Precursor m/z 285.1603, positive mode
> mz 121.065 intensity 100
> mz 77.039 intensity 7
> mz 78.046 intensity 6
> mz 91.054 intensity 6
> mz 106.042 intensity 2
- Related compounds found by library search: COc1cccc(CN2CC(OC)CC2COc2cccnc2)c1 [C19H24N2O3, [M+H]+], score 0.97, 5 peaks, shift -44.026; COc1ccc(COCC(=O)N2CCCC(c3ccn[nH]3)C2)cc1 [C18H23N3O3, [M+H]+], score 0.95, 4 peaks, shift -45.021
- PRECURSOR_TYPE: [M+H]+
- Based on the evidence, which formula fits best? C17H20N2O2
- What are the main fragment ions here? 121.065 C8H9O+; 78.046 C6H6+; 77.039 C6H5+
- Are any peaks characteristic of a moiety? 121.065 = methoxybenzyl, 91.054 = benzyl/tropylium, 77.039 = phenyl
- Index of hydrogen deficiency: 9
- Propose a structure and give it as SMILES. C(C(N)=O)(c1ccccc1)N(C)Cc1ccc(OC)cc1
- Instrument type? Bruker timsTOF Pro 2
- Which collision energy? stepped 20/40/60 eV
- Collision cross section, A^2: 167.3
